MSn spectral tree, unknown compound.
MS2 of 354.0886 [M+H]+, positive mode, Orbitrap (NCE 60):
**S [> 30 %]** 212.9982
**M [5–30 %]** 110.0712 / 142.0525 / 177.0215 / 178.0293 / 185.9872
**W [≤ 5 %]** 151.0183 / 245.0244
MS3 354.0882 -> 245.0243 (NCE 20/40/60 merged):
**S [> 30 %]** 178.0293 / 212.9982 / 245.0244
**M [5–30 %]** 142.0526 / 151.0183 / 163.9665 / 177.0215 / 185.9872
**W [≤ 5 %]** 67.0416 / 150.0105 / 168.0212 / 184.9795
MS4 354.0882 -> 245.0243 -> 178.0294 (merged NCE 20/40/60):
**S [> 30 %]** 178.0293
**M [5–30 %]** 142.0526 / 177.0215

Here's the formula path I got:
C15H18Cl2N5O+ -(C5H7N3)-> C10H11Cl2N2O+ -(CH4ClO)-> C9H7ClN2+
{"formula": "C15H17Cl2N5O", "smiles": "COC1CC(c2nnc3n2CCC3)N(c2ncc(Cl)cc2Cl)C1"}
